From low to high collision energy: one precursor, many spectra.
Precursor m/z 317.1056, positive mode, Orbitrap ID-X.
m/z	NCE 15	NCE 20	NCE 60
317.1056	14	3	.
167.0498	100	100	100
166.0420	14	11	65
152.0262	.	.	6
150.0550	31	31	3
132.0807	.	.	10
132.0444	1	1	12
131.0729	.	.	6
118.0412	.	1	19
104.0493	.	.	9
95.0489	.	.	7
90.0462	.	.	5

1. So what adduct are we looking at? [M+H]+
2. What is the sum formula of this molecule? C17H17ClN2O2
3. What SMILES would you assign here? O=C(NO)c1ccc(CN2CCCc3cc(Cl)ccc32)cc1
